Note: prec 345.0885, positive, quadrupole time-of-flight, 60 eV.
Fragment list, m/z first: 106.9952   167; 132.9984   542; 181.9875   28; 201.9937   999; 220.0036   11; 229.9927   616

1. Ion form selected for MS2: [M+H]+
2. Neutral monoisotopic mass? 344.0806
3. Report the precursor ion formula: C15H16F3N2O2S+
4. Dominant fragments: 201.9937 C8H3F3NS+; 132.9984 C7H3NS+
5. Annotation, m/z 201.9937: C8H3F3NS+
6. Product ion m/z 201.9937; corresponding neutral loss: C7H13NO2
7. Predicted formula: C15H15F3N2O2S
8. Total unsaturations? 8
9. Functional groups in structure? amide, alcohol, benzene ring, piperidine, thiazole, trifluoromethyl
10. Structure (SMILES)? CC1CC(O)CCN1C(=O)c1cccc2sc(C(F)(F)F)nc12
